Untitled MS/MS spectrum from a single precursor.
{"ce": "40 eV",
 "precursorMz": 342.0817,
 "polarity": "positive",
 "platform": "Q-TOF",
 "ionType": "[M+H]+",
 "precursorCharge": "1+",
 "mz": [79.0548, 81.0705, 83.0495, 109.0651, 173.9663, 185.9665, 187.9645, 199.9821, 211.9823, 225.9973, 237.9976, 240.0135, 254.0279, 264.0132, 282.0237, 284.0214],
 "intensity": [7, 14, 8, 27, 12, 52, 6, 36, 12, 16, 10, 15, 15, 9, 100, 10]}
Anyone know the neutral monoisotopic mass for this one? 341.0739. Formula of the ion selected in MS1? C14H21BrN3O2+. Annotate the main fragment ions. 282.0237 C11H13BrN3O+; 225.9973 C8H9BrN3+; 199.9821 C6H7BrN3+; 185.9665 C5H5BrN3+; 109.0651 C7H9O+. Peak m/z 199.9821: C6H7BrN3+. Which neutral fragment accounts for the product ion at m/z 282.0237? C3H8O. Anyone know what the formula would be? C14H20BrN3O2. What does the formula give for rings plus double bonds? 6. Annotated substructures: ester; aniline nitrogen; piperidine; pyrimidine; aryl bromide. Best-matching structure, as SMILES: CC(C)OC(=O)CC1CCCN(c2ncc(Br)cn2)C1.
